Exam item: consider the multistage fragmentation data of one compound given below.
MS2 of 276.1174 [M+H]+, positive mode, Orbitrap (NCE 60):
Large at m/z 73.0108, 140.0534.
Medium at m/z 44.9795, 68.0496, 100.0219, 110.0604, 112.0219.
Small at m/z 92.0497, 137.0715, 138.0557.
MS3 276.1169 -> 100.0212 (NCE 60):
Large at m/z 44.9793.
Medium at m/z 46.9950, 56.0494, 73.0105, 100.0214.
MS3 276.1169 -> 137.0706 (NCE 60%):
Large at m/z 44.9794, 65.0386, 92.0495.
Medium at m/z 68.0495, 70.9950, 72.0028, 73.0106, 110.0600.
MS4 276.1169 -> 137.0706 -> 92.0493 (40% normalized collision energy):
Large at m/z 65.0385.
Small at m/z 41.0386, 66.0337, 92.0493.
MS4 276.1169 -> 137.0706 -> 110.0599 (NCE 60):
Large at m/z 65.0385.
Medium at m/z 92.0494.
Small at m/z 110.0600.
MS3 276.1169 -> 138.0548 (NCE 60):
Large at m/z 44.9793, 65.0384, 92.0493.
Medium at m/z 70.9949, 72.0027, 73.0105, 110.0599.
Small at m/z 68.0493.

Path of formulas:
C14H18N3OS+ -(C10H12N2O)-> C4H6NS+
C14H18N3OS+ -(C7H9NS)-> C7H9N2O+ -(CH3NO)-> C6H6N+
C14H18N3OS+ -(C7H9NS)-> C7H9N2O+ -(CHN)-> C6H8NO+
Question: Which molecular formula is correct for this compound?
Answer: C14H17N3OS
Question: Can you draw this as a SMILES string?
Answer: C(=O)(NC(C)(C)c1nc(C)cs1)c1cccc(C)n1
